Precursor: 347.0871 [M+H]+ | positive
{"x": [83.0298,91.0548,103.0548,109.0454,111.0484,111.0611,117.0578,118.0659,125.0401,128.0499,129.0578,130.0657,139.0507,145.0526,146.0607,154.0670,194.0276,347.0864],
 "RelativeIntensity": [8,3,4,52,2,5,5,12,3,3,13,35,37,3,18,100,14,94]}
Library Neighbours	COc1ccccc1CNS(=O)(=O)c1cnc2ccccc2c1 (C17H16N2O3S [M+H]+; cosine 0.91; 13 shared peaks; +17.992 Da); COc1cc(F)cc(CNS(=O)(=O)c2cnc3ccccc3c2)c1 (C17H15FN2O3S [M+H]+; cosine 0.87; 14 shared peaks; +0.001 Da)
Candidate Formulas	C17H15FN2O3S (+3.1 ppm), C12H15F5N2O2S (+6.9 ppm), C9H14ClF3N6O3 (+8.7 ppm), C10H20FN2O6PS (+10.0 ppm); 113 CHNOPSFCl formulas within 10 ppm
Formula	C17H15FN2O3S
Smiles	O(C)c1ccc(F)cc1CNS(=O)(=O)c1cnc2ccccc2c1
Instrument	Bruker timsTOF Pro 2
Collision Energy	20/40/60 eV combined
Ccs	169.1
